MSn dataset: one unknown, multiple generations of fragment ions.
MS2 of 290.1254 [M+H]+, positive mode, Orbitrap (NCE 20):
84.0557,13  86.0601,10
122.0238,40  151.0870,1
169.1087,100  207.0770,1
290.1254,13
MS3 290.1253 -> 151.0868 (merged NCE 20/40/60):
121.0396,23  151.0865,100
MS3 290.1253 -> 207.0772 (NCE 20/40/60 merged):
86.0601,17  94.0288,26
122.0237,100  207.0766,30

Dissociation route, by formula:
C13H16N5O3+ -(C5H5N3O2)-> C8H11N2O+
C13H16N5O3+ -(C3H5N3)-> C10H11N2O3+
Question: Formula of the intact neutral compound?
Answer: C13H15N5O3
Question: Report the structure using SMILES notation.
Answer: Cn1ncnc1C1COCCN1C(=O)c1ccc(=O)[nH]c1
